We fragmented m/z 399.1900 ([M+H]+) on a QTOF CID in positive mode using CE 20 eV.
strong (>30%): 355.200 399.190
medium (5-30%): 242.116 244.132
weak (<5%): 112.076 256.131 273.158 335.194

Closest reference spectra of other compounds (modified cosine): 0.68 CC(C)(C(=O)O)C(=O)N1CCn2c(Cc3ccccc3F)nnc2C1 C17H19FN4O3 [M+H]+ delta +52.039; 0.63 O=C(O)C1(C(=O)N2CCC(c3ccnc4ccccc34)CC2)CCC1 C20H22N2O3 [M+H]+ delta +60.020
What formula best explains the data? C20H25F3N2O3
Precursor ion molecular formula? C20H26F3N2O3+
What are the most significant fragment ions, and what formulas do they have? 355.200 C19H26F3N2O+; 273.158 C14H20F3N2+; 256.131 C14H17F3N+; 244.132 C13H17F3N+; 242.116 C13H15F3N+
Proposed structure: C1CC(CNC(=O)C2(C(=O)O)CCC2)C(c2ccc(C(F)(F)F)cc2)N(C)C1
Q: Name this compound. 1-[({1-methyl-2-[4-(trifluoromethyl)phenyl]piperidin-3-yl}methyl)carbamoyl]cyclobutane-1-carboxylic acid
